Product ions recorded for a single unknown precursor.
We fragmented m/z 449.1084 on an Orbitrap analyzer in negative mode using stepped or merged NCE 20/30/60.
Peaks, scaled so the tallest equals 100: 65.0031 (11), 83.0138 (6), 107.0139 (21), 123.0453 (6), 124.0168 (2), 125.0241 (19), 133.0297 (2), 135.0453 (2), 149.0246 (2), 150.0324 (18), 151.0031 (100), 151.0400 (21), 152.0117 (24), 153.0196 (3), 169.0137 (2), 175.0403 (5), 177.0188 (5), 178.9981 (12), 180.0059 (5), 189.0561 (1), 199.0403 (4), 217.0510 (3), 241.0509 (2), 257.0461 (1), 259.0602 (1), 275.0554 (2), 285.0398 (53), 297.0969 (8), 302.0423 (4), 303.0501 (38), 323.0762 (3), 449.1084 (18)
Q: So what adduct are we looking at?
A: [M-H]-
Q: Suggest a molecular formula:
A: C21H22O11
Q: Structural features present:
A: ketone; phenol; alcohol; glycoside; benzene ring
Q: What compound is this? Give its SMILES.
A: CC1OC(OC2C(=O)c3c(O)cc(O)cc3OC2c2ccc(O)c(O)c2)C(O)C(O)C1O
